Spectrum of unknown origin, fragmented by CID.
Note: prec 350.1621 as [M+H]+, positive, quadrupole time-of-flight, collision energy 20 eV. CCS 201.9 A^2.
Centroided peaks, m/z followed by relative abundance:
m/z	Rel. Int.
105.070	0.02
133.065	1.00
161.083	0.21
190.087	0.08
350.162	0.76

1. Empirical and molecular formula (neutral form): C19H19N5O2
2. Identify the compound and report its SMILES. Cc1cc(C)cc(C(=O)NCC(=O)Nc2cccc(-n3cnnc3)c2)c1
